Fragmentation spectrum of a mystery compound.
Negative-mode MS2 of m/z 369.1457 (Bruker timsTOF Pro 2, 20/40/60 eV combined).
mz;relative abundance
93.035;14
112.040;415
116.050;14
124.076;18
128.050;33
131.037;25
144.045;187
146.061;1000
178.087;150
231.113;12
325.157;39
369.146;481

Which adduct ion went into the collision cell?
[M-H]-
Predicted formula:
C20H22N2O5
Give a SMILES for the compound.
Cc1oc(CN(C)C(=O)CCN2C(=O)CCc3ccccc32)cc1C(=O)O
